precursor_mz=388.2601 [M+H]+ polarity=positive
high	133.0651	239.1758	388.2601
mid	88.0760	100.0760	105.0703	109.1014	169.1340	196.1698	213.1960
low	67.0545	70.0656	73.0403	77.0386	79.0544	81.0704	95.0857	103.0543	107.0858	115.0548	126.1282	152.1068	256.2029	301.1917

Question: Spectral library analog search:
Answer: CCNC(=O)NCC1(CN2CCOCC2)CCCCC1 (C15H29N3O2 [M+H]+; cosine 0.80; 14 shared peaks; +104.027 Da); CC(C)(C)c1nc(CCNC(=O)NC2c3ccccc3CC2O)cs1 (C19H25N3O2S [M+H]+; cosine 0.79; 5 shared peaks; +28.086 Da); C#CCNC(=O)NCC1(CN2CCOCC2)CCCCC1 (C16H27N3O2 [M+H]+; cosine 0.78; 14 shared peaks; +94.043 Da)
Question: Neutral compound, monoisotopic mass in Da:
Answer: 387.2522
Question: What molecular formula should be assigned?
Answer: C22H33N3O3
Question: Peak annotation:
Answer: 239.1758 C13H23N2O2+; 196.1698 C12H22NO+; 169.1340 C9H17N2O+; 133.0651 C9H9O+; 109.1014 C8H13+; 105.0703 C8H9+; 100.0760 C5H10NO+; 88.0760 C4H10NO+
Question: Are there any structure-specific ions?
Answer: 100.0760 = methylene-morpholinium
Question: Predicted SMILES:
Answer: O=C(NCC1(CN2CCOCC2)CCCCC1)NC1CCc2c(O)cccc21
Question: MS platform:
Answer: Bruker timsTOF Pro 2
Question: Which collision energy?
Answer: 20/40/60 eV combined
Question: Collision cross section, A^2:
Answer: 193.4
